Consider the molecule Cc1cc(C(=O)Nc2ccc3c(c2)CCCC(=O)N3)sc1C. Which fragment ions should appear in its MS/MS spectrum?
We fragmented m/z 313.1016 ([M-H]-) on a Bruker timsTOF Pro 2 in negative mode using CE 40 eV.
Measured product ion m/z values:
70.9967	4
96.0045	8
111.0276	100
157.0409	13
159.0566	87
173.0351	3
183.0557	5
201.0672	68
